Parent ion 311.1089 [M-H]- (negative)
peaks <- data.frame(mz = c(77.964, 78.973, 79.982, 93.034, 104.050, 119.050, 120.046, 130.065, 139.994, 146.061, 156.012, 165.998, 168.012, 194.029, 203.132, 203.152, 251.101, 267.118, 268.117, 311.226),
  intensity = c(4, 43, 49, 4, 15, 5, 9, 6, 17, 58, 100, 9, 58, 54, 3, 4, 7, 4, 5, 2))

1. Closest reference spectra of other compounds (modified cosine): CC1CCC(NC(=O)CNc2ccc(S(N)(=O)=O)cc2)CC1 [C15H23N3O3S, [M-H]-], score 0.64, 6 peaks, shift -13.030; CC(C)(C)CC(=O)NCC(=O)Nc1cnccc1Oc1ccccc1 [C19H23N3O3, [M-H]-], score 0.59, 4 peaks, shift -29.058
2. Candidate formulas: C15H16N6S (+1.5 ppm), C12H14F2N6O2 (+5.0 ppm), C14H20N2O4S (+5.8 ppm), C8H21N6O3PS (+9.1 ppm); 47 CHNOPSFCl formulas within 10 ppm
3. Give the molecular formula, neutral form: C14H20N2O4S
4. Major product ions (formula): 168.012 C7H6NO2S-, 156.012 C6H6NO2S-, 146.061 C9H8NO-
5. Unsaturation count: 6
6. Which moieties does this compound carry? carboxylic acid; aniline nitrogen; sulfonamide; benzene ring; long alkyl chain
7. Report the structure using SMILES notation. NS(=O)(=O)c1ccc(N2CCCCCCC2)c(C(=O)O)c1
8. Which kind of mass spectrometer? Bruker timsTOF Pro 2
9. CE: 40 eV
10. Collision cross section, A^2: 178.9
